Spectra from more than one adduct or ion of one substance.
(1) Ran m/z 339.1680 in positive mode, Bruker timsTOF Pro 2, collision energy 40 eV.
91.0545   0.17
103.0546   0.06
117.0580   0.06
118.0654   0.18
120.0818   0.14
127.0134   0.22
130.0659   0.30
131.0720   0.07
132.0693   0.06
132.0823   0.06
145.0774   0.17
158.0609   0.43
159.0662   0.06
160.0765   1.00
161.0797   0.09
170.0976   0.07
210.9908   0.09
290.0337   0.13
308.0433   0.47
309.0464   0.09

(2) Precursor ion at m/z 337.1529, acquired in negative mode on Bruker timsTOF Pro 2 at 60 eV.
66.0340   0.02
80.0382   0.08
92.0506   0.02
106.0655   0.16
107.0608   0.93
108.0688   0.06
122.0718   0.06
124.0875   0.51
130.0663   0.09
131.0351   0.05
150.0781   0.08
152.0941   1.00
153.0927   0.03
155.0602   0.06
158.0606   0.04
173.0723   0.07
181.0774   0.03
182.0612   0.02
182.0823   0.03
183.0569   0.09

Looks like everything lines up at 338.1607 from 339.1680 as [M+H]+, 338.1602 from 337.1529 as [M-H]- neutral.
Question: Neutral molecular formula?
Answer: C16H18N8O
Question: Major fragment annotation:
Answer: from the [M+H]+ precursor, 91.0545 C7H7+
Question: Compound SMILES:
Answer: Cc1cccc(-n2cc(C(=O)N3CCCC(c4nnn[nH]4)C3)nn2)c1
